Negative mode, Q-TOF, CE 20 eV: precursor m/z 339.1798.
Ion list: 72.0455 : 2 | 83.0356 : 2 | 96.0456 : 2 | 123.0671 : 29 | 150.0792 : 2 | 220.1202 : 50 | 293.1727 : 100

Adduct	[M+HCOO]-
Formula	C13H22N6O2
Smiles	CNC(=O)CC1(O)CCCN(Cc2nnnn2C2CC2)C1
